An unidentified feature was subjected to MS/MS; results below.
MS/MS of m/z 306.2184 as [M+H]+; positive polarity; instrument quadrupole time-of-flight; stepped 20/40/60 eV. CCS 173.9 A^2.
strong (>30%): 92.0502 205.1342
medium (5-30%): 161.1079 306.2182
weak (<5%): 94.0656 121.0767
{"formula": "C17H27N3O2", "smiles": "CCN(CC)C(=O)CN(Cc1cccnc1)CC1CCCO1"}
